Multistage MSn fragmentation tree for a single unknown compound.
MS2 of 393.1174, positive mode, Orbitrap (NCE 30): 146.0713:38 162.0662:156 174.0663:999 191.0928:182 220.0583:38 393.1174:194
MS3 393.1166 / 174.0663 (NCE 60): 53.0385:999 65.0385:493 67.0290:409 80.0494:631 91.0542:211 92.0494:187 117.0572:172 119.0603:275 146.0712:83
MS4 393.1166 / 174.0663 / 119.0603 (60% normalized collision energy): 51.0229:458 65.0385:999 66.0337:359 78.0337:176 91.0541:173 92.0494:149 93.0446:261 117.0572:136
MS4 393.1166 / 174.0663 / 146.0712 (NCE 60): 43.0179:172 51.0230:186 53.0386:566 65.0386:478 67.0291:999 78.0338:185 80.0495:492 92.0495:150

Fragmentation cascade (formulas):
C18H16F3N4O3+, minus C9H8F3NO2 gives C9H8N3O+, minus C2HNO gives C7H7N2+
C18H16F3N4O3+, minus C9H8F3NO2 gives C9H8N3O+, minus CO gives C8H8N3+
- What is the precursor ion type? [M+H]+
- Chemical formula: C18H15F3N4O3
- Assigned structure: O=C(Cc1ccc(OC(F)(F)F)cc1)N1CCc2nc3cc[nH]n3c(=O)c2C1
